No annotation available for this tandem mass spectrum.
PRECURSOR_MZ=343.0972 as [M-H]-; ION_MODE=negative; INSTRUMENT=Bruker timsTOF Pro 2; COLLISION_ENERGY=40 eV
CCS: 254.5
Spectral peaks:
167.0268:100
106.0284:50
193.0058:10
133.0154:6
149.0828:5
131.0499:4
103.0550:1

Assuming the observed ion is [M-H]-, M is 343.0972 + 1.0073 = 344.1045 Da.
92 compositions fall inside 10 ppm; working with C17H17ClN4O2 (+1.4 ppm; RDBE 11).
Assigned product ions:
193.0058 C10H6ClO2-, loss of C7H10N4
167.0268 C9H8ClO-, loss of C8H8N4O
149.0828 C7H9N4-, loss of C10H7ClO2
133.0154 C5HN4O-, loss of C12H15ClO
131.0499 C9H7O-, loss of C8H9ClN4O
Proposed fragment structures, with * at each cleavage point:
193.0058 *C(=O)C1CCOc2ccc(Cl)cc21
167.0268 *C1CCOc2ccc(Cl)cc21
149.0828 *Nc1nn(C(C)C)cc1C#N
133.0154 *C(=O)Nc1nn(*)cc1C#N
Hence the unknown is c1c(C#N)c(NC(=O)C2CCOc3ccc(Cl)cc32)nn1C(C)C, corresponding to C17H17ClN4O2.
